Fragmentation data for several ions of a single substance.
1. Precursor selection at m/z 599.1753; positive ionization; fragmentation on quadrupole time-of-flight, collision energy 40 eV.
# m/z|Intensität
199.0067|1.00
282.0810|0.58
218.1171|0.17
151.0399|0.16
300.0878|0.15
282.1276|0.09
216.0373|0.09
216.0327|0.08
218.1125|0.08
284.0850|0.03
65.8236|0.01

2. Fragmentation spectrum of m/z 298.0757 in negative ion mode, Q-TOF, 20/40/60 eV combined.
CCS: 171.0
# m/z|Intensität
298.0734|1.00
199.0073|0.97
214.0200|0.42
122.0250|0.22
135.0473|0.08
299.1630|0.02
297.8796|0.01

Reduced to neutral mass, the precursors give 299.0840 from 599.1753 as [2M+H]+; 299.0830 from 298.0757 as [M-H]-.
Molecular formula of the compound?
C13H17NO5S
Key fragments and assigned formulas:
from the [2M+H]+ precursor, 216.0327 C8H10NO4S+; 199.0067 C8H7O4S+
Tentative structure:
O=S(=O)(NCC1(O)CCC1)c1ccc2c(c1)OCCO2
